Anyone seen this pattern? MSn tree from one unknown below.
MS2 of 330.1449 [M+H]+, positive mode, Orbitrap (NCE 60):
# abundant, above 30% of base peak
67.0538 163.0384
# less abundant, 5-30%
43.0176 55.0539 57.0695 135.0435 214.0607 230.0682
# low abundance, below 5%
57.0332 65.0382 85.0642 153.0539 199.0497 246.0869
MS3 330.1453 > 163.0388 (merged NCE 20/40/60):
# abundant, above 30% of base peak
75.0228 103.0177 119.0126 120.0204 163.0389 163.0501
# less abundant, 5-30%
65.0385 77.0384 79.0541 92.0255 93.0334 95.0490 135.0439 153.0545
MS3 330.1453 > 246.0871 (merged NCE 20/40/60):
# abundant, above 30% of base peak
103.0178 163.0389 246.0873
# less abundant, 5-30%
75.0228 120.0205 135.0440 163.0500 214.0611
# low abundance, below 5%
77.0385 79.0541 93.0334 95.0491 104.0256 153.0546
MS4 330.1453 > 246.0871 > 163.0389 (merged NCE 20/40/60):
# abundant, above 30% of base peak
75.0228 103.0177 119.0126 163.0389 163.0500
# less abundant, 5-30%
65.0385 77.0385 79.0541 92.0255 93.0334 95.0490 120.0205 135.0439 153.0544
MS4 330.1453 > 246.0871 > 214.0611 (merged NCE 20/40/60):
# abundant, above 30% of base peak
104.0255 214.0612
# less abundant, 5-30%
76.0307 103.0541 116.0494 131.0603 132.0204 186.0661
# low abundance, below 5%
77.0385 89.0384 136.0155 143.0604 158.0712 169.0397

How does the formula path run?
C17H20N3O4+ -(C8H13N3O)-> C9H7O3+
C17H20N3O4+ -(C5H8O)-> C12H12N3O3+ -(C3H5N3)-> C9H7O3+
C17H20N3O4+ -(C5H8O)-> C12H12N3O3+ -(CH4O)-> C11H8N3O2+
{"formula": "C17H19N3O4", "smiles": "COC(=O)c1ccc(C(=O)Nc2cnn(C3CCOCC3)c2)cc1"}
